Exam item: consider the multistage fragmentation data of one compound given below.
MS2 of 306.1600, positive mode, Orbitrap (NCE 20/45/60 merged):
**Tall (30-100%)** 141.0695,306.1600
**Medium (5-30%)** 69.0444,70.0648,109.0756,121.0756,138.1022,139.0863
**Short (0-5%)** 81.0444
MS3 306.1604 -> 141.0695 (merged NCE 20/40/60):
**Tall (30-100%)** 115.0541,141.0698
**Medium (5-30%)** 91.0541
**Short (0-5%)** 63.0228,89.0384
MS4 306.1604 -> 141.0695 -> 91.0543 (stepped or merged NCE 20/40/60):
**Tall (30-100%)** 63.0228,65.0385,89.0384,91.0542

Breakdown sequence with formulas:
C19H20N3O+ -(C8H11N3O)-> C11H9+ -(C4H2)-> C7H7+
{"adduct": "[M+H]+", "formula": "C19H19N3O", "smiles": "O=C(Cc1cccc2ccccc12)N1CC(Cn2ccnc2)C1"}
